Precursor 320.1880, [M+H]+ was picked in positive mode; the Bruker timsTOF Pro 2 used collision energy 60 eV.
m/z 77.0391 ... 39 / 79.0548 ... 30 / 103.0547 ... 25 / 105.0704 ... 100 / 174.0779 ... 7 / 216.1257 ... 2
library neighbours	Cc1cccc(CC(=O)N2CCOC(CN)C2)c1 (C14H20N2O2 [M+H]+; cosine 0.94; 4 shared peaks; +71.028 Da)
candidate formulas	C16H22FN5O (-0.4 ppm), C15H29NO4S (-3.2 ppm), C19H21N5 (+3.2 ppm), C15H27ClFN3O (-6.1 ppm), C18H25NO4 (+7.4 ppm); 18 CHNOPSFCl formulas within 10 ppm
formula	C19H21N5
fragments	174.0779 C8H8N5+; 105.0704 C8H9+; 103.0547 C8H7+; 79.0548 C6H7+; 77.0391 C6H5+
diagnostic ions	77.0391 = phenyl
groups	benzene ring; pyridine; pyrrolidine
name	2-{4-[(2-methylphenyl)methyl]-5-(pyrrolidin-1-yl)-4H-1,2,4-triazol-3-yl}pyridine
smiles	Cc1ccccc1Cn1c(-c2ccccn2)nnc1N1CCCC1
